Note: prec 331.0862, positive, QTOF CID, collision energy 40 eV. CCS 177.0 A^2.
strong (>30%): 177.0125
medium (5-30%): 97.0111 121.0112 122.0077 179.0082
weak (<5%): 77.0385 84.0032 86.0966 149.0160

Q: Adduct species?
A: [M+H]+
Q: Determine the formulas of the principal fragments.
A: 177.0125 C8H5N2OS+, 149.0160 C7H5N2S+
Q: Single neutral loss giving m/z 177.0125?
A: C7H10N2O2
Q: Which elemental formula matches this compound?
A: C15H14N4O3S
Q: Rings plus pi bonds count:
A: 11
Q: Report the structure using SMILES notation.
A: O=C1CC(N(C(=O)c2cc(-c3cccs3)n[nH]2)C2CC2)C(=O)N1
